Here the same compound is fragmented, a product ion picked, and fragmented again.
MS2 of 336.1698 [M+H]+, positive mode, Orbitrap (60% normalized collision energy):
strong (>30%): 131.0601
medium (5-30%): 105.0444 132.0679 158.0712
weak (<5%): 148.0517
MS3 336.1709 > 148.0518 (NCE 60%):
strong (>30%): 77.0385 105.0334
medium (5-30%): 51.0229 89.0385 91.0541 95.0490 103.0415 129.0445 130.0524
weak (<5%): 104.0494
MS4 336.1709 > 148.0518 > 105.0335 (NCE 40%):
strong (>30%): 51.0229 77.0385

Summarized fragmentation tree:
C20H22N3O2+ -(C11H14N3)-> C9H8O2+ -(C2H3O)-> C7H5O+
Formula: C20H21N3O2
Smiles: O=C(Nc1cccc(OCc2cn3ccccc3n2)c1)C1CCCC1
